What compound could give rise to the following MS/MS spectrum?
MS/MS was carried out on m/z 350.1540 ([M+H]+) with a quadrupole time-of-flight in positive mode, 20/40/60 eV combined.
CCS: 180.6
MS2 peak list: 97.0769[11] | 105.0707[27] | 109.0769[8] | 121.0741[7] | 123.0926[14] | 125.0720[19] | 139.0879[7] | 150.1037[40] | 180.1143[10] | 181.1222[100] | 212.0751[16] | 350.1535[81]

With [M+H]+ as the ion type, we get M = 350.1540 - 1.0073 = 349.1467.
Of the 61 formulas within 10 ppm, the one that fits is C17H23N3O3S (+2.0 ppm, RDBE 8).
So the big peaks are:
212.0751 C10H14NO2S+, loss of C7H10N2O
150.1037 C8H12N3+, loss of C9H12O3S
125.0720 C6H9N2O+, loss of C11H15NO2S
123.0926 C7H11N2+, loss of C10H13NO3S
105.0707 C8H9+, loss of C9H15N3O3S
Annotated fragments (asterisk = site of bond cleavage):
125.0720 *OC(*)c1cnn(CC)c1
123.0926 *CC(*)c1cnn(CC)c1
105.0707 *c1ccccc1CC
Result: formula C17H23N3O3S, SMILES CCc1ccccc1S(=O)(=O)N1CCOC(c2cnn(CC)c2)C1
